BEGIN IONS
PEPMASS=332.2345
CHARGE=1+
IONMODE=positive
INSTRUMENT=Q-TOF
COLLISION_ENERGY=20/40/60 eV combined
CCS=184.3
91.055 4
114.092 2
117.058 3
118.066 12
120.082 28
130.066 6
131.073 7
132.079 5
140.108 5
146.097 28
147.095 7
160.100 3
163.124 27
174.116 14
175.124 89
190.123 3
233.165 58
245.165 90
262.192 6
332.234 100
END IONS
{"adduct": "[M+H]+", "formula": "C19H29N3O2", "smiles": "CCCC(=O)NCc1ccccc1N1CCN(C(=O)CCC)CC1"}
